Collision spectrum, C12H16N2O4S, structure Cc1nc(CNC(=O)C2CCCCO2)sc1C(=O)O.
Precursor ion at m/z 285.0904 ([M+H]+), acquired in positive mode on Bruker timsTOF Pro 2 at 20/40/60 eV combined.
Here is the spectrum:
msms = {67.055: (80, "C5H7+"), 85.066: (945, "C5H9O+"), 156.012: (347, "C6H6NO2S+"), 173.038: (411, "C6H9N2O2S+"), 267.081: (21, "C12H15N2O3S+"), 285.091: (999, "C12H17N2O4S+")}
Collision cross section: 166.2
